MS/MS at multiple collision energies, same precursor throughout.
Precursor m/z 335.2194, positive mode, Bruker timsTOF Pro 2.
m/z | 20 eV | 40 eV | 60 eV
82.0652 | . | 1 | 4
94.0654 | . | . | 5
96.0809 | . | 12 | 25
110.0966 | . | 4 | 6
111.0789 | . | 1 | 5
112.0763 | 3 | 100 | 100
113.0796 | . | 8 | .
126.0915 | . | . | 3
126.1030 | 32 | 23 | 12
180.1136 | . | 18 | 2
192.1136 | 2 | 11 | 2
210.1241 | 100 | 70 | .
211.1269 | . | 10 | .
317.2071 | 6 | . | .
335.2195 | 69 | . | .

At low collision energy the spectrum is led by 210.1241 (C10H16N3O2+); at high energy, 112.0763 (C6H10NO+) takes over.
ADDUCT: [M+H]+
FRAGMENTS: 210.1241 C10H16N3O2+; 192.1136 C10H14N3O+; 180.1136 C9H14N3O+; 126.1030 C6H12N3+; 112.0763 C6H10NO+; 96.0809 C6H10N+
FORMULA: C16H26N6O2
SMILES: Cc1noc(CC2(O)CCCN(Cc3nnc(C(C)C)n3C)C2)n1
